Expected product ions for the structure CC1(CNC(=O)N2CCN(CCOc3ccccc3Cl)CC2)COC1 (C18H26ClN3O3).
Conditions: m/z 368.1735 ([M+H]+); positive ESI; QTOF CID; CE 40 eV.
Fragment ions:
dominant (>30%) | 267.090 [C13H16ClN2O2+] 241.111 [C12H18ClN2O+]
intermediate (5-30%) | 239.095 [C12H16ClN2O+] 224.084 [C12H15ClNO+] 198.068 [C10H13ClNO+] 171.113 [C8H15N2O2+] 155.026 [C8H8ClO+] 139.087 [C7H11N2O+] 113.108 [C6H13N2+] 99.056 [C4H7N2O+] 86.084 [C4H10N2+] 85.077 [C4H9N2+] 84.081 [C5H10N+]
minor (<5%) | 238.087 225.081 [C11H14ClN2O+] 84.069 [C4H8N2+]
